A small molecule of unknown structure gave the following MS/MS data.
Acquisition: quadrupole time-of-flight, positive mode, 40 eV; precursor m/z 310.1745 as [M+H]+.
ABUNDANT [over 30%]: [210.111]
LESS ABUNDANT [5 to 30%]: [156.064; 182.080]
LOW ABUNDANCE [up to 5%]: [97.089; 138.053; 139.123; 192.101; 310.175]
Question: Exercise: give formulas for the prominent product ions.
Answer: 210.111 C9H15F3NO+; 182.080 C7H11F3NO+; 156.064 C5H9F3NO+
Question: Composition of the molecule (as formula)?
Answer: C13H22F3N3O2
Question: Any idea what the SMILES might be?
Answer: CC(O)(CN1CCCC(N2CCNCC2=O)C1)C(F)(F)F
